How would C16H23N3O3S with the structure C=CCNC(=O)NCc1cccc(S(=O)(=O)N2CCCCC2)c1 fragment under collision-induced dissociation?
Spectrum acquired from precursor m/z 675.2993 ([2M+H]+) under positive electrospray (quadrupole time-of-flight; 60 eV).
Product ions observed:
  238.0887 | 100 C12H16NO2S+
  281.0949 | 94 C13H17N2O3S+
  84.0813 | 86 C5H10N+
  338.1528 | 50 C16H24N3O3S+
  91.0554 | 26 C7H7+
  106.0656 | 24 C7H8N+
  190.1222 | 11
  189.1014 | 10 C11H13N2O+
CCS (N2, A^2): 248.2
